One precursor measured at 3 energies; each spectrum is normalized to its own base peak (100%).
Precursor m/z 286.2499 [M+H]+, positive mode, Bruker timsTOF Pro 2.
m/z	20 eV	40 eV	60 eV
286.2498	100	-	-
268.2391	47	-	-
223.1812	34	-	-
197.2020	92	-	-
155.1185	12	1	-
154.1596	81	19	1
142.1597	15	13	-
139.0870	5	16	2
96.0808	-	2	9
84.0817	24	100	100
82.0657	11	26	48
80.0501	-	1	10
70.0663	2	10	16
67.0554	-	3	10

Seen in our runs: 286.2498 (C15H32N3O2+) tops the low-energy scan, 84.0817 (C5H10N+) tops the high-energy scan.
1. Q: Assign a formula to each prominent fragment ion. 268.2391 C15H30N3O+, 223.1812 C13H23N2O+, 197.2020 C12H25N2+, 155.1185 C8H15N2O+, 154.1596 C10H20N+, 142.1597 C9H20N+, 139.0870 C7H11N2O+, 84.0817 C5H10N+
2. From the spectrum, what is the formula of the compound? C15H31N3O2
3. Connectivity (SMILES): CCNC(=O)N1CCC(NCC(C)(O)C(C)CC)CC1
